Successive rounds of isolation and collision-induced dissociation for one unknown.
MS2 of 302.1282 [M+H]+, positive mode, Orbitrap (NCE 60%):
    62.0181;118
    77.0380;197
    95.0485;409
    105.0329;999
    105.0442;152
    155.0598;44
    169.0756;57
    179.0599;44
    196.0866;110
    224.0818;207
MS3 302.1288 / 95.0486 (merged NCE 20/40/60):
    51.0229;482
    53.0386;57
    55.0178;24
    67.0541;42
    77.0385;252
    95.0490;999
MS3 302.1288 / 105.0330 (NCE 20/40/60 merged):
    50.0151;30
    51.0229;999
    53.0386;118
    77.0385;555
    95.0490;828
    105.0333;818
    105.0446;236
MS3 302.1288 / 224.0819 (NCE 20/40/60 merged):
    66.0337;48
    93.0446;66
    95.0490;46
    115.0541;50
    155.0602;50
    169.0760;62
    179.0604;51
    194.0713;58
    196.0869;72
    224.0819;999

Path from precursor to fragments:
C19H16N3O+, minus C12H11N3 gives C7H5O+
C19H16N3O+, minus C6H6 gives C13H10N3O+
{"formula": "C19H15N3O", "smiles": "Cc1c(C#N)c(N)c(C(=O)c2ccccc2)n1-c1ccccc1"}
